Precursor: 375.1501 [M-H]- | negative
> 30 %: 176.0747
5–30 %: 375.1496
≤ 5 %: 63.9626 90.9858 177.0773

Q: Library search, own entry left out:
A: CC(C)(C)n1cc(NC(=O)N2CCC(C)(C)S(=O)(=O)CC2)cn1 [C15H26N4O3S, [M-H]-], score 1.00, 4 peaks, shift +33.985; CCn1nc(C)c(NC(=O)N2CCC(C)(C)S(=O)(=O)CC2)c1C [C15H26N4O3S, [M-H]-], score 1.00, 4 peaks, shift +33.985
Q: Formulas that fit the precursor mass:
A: C18H24N4O3S (+1.2 ppm), C19H25N2O4P (+5.8 ppm), C20H22F2N2O3 (-6.6 ppm), C14H26ClN6O2P (+8.1 ppm), C23H24N2OS (-9.5 ppm); 97 CHNOPSFCl formulas within 10 ppm
Q: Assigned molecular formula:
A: C18H24N4O3S
Q: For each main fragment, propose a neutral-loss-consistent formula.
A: 176.0747 C7H14NO2S-; 90.9858 C2H3O2S-; 63.9626 O2S-
Q: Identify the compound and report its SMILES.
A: CC1(C)CCN(C(=O)Nc2cnn(Cc3ccccc3)c2)CCS1(=O)=O
Q: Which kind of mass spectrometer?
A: Bruker timsTOF Pro 2
Q: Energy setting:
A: 20/40/60 eV combined
Q: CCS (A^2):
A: 196.2
